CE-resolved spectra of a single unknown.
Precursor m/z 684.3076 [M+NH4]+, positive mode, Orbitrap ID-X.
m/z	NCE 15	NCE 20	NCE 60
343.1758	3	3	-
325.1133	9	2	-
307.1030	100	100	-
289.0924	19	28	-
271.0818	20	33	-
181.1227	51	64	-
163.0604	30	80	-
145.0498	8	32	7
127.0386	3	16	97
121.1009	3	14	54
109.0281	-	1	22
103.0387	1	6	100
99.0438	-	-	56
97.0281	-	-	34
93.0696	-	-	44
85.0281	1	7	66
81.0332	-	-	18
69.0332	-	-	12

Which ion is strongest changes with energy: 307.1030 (C12H19O9+) at the low end, 103.0387 (C4H7O3+) at the high end.
Fragment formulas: 307.1030 C12H19O9+; 289.0924 C12H17O8+; 271.0818 C12H15O7+; 181.1227 C11H17O2+; 163.0604 C6H11O5+; 145.0498 C6H9O4+; 127.0386 C6H7O3+; 121.1009 C9H13+. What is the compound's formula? C29H46O17. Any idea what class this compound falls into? Saccharolipids. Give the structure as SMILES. C=CC(C)(CCC=C(C)C(=O)OC)OC1OC(COC(=O)CC(C)(O)CC(=O)O)C(OC2OC(CO)C(O)C(O)C2O)C(O)C1O.
